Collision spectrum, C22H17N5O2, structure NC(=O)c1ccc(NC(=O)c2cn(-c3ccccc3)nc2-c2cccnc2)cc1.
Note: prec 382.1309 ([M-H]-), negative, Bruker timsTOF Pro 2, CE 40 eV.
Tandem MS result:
  92.0501 2 <C6H6N->
  116.0511 35
  135.0561 13 <C7H7N2O->
  141.0465 4 <C9H5N2->
  143.0619 11 <C9H7N2->
  161.0357 30 <C8H5N2O2->
  220.0886 100 <C14H10N3->
Collision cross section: 202.3
